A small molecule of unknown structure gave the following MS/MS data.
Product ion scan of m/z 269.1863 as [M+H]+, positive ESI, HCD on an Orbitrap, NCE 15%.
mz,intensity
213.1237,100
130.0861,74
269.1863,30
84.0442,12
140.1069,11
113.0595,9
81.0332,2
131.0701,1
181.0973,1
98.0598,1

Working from [M+H]+: M = 269.1863 - 1.0073 = 268.1790 Da.
Entry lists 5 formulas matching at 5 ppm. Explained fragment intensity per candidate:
C14H24N2O3 +1.2 ppm, 100%
C7H24N8OS -1.3 ppm, 48%
C12H26F2N2S +2.0 ppm, 47%
The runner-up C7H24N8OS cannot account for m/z 130.0861, which C14H24N2O3 explains as C6H12NO2+.
Highest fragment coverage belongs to C14H24N2O3, which deviates by +1.2 ppm and has RDBE 4.
Product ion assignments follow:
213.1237 C10H17N2O3+, loss of butene (C4H8)
140.1069 C8H14NO+, loss of C6H11NO2
130.0861 C6H12NO2+, loss of C8H13NO
113.0595 C6H9O2+, loss of C8H16N2O
84.0442 C4H6NO+, loss of C10H19NO2
Putative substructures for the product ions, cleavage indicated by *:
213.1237 *N1CC(NC(=O)C2(COC)CC2)CC1=O
140.1069 *C1CC(=O)N(C(C)(C)C)C1
130.0861 *NC(=O)C1(COC)CC1
113.0595 *C(=O)C1(COC)CC1
Our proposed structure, COCC1(C(=O)NC2CC(=O)N(C(C)(C)C)C2)CC1, matches the formula C14H24N2O3.
